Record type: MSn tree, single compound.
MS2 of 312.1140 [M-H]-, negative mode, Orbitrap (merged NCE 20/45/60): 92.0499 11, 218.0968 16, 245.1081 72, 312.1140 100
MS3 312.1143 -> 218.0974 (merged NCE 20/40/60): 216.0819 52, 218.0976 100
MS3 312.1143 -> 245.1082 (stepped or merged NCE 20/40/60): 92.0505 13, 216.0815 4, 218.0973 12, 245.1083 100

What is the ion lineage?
C20H14N3O- -(C3HNO)-> C17H13N2-
1. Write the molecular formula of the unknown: C20H15N3O
2. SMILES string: N#CCC(=O)c1nn(-c2ccccc2)c2c1CCc1ccccc1-2
3. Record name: 3-oxo-3-(1-phenyl-4,5-dihydro-1H-benzo[g]indazol-3-yl)propanenitrile
